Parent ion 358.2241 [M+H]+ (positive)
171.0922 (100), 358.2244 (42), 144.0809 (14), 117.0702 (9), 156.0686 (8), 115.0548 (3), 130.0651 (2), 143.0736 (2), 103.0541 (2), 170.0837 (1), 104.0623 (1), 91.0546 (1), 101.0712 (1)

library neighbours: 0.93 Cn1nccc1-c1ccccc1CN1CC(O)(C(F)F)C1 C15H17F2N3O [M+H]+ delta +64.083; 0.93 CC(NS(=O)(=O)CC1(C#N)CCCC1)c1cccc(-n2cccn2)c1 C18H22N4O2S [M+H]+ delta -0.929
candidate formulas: C19H27N5O2 (+1.0 ppm), C14H27F4N5O (+4.6 ppm), C11H32ClN9S (-6.1 ppm), C13H32ClN5O4 (+7.1 ppm); 29 CHNOPSFCl formulas within 10 ppm
formula: C19H27N5O2
precursor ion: C19H28N5O2+
smiles: Cc1cc(-n2ccnc2)ccc1CN1CCOC(CN(C)CC(N)=O)C1
instrument: Bruker timsTOF Pro 2
collision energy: 20/40/60 eV combined
ccs: 183.3
